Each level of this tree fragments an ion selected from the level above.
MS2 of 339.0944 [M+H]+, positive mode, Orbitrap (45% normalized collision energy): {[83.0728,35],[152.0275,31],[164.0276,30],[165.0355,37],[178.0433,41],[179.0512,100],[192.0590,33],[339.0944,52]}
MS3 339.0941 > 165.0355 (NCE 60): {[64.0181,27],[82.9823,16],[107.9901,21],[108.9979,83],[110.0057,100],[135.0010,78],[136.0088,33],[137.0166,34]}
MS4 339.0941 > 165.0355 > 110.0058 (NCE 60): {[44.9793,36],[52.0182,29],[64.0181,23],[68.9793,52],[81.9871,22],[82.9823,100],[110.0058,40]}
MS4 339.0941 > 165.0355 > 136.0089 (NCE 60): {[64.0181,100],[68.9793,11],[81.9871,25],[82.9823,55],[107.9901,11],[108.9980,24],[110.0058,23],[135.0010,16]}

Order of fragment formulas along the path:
C14H19N4O2S2+ -(C7H12NO2S)-> C7H7N3S+ -(C2H3N2)-> C5H4NS+
C14H19N4O2S2+ -(C7H12NO2S)-> C7H7N3S+ -(CH3N)-> C6H4N2S+
formula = C14H18N4O2S2
smiles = O=S(=O)(C1CC1)N1CCCN(c2ncnc3sccc23)CC1
name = 1-(cyclopropanesulfonyl)-4-{thieno[2,3-d]pyrimidin-4-yl}-1,4-diazepane
